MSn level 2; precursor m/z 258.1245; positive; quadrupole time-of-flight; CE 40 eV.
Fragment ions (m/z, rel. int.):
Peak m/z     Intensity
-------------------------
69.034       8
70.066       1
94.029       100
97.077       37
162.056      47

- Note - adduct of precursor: [M+H]+
- Monoisotopic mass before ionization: 257.1164
- Any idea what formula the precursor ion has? C14H16N3O2+
- Fragment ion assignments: 162.056 C9H8NO2+; 97.077 C5H9N2+; 94.029 C5H4NO+
- Which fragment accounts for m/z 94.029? C5H4NO+
- Anyone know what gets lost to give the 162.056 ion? C5H8N2
- Molecular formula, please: C14H15N3O2
- How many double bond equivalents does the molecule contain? 9
- Which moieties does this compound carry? furan; imidazole
- In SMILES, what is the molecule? c1(-c2nc(Cn3cnc(C)c3C)c(C)o2)ccco1
